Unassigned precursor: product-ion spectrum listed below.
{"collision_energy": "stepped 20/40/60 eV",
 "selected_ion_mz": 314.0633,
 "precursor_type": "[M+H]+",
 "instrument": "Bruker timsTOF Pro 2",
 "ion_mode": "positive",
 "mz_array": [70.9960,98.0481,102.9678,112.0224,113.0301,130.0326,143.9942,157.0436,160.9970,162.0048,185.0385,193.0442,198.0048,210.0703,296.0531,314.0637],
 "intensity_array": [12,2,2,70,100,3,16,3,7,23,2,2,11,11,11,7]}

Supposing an [M+H]+ ion, M works out to 314.0633 - 1.0073 = 313.0560 Da.
Neutral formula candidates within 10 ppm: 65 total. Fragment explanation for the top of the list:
C12H15N3O3S2 +1.7 ppm, 96%
C9H16FN3O4S2 -1.9 ppm, 87%
C7H16ClN7OS2 +4.5 ppm, 96%
C9H14ClF2N5OS -4.9 ppm, 85%
Fragment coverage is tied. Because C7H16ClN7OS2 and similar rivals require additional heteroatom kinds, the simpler C12H15N3O3S2 is chosen (+1.7 ppm; RDBE 7).
Given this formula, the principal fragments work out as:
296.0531 C12H14N3O2S2+, loss of water (H2O)
198.0048 C8H8NOS2+, loss of C4H8N2O2
162.0048 C5H8NOS2+, loss of C7H8N2O2
143.9942 C5H6NS2+, loss of C7H10N2O3
113.0301 C5H7NS+, loss of C7H9N2O3S
112.0224 C5H6NS+, loss of C7H10N2O3S
70.9960 C3H3S+, loss of C9H13N3O3S
Top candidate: N-(3-methyl-1,2-oxazol-5-yl)-2-[(2-methyl-1,3-thiazol-4-yl)methanesulfinyl]propanamide, C12H15N3O3S2, SMILES Cc1cc(NC(=O)C(C)S(=O)Cc2csc(C)n2)on1
